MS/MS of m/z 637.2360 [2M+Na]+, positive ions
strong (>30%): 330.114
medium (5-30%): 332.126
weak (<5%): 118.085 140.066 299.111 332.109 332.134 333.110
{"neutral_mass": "307.1242", "formula": "C16H21NO3S", "smiles": "C1(CNC(=O)C2(O)CCSC2)CCOC1c1ccccc1", "instrument": "Bruker timsTOF Pro 2", "collision_energy": "stepped 20/40/60 eV", "ccs": "241.1"}
